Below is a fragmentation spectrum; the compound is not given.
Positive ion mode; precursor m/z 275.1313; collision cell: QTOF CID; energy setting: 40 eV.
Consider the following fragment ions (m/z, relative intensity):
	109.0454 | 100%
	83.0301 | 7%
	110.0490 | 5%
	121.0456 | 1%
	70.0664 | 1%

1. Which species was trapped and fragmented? [M+H]+
2. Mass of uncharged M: 274.1230
3. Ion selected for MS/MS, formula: C14H16FN4O+
4. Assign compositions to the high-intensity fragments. 109.0454 C7H6F+
5. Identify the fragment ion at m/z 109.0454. C7H6F+
6. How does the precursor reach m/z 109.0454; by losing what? C7H10N4O
7. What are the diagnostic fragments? 109.0454 = fluorobenzyl
8. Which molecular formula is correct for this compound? C14H15FN4O
9. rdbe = 9
10. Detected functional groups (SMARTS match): amide; benzene ring; aryl fluoride
11. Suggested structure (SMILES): O=C(Cn1ccnn1)N(Cc1ccc(F)cc1)C1CC1
